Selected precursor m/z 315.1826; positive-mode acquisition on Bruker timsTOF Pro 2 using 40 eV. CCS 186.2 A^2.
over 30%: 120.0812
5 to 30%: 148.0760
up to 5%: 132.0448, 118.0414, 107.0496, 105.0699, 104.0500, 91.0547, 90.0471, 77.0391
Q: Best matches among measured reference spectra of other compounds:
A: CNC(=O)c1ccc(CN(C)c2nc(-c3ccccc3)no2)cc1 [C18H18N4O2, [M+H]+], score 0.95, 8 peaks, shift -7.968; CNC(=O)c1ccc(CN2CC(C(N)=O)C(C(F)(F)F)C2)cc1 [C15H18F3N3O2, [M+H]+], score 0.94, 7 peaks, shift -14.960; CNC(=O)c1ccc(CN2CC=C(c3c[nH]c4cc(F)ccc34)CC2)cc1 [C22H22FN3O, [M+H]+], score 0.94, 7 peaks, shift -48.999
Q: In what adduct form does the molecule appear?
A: [M+H]+
Q: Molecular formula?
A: C17H22N4O2
Q: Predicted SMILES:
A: CNC(=O)c1ccc(CNc2nnc(CC3CCCC3)o2)cc1
